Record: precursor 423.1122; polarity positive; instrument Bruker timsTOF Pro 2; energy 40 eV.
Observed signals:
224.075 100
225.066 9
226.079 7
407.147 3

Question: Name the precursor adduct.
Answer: [M+K]+
Question: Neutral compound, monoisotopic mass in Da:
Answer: 384.1508
Question: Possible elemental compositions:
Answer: C11H25ClF4N6S (+1.1 ppm), C15H27Cl2FN4O2 (-1.2 ppm), C21H24N2O3S (-4.5 ppm), C16H21F5N2O3 (+4.7 ppm), C14H24N8OS2 (-6.3 ppm); 115 CHNOPSFCl formulas within 10 ppm
Question: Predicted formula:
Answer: C21H24N2O3S
Question: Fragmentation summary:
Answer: 224.075 C11H14NO2S+
Question: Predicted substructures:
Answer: amide; sulfonamide; benzene ring; piperidine
Question: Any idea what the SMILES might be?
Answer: CC1Cc2ccccc2N1C(=O)C1CCCCN1S(=O)(=O)c1ccccc1
